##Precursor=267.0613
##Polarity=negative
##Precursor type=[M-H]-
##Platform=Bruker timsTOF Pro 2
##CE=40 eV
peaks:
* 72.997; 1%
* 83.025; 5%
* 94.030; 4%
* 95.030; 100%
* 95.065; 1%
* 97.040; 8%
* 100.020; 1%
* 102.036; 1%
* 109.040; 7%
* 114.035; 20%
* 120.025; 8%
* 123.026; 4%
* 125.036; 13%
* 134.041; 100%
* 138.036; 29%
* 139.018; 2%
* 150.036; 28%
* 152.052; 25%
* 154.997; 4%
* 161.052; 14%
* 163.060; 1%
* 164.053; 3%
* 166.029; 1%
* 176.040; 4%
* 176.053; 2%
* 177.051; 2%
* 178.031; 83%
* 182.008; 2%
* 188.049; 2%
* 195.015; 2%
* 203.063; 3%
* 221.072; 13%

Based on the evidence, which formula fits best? C12H13FN2O2S. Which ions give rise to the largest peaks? 178.031 C9H5FNO2-; 134.041 C8H5FN-; 95.030 C6H4F-. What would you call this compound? 2-[(4-fluorophenyl)formamido]-N-(thietan-3-yl)acetamide. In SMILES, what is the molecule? O=C(CNC(=O)c1ccc(F)cc1)NC1CSC1.
